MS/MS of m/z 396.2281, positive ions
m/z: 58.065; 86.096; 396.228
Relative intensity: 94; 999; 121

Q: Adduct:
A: [M+H]+
Q: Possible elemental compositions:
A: C23H29N3O3 (-0.2 ppm), C15H33N5O5S (+1.5 ppm), C17H35Cl2N5O (-2.6 ppm), C18H29F4N3O2 (+3.1 ppm); 27 CHNOPSFCl formulas within 5 ppm
Q: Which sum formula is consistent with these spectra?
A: C23H29N3O3
Q: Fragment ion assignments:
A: 86.096 C5H12N+; 58.065 C3H8N+
Q: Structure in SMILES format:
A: c1ccc2c(c1)N(C(=O)CN(CC)CC)c1cc(NC(=O)OCC)ccc1CC2
Q: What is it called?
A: CINPA1
Q: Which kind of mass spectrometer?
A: Orbitrap ID-X
Q: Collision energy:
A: stepped or merged NCE 20/30/60
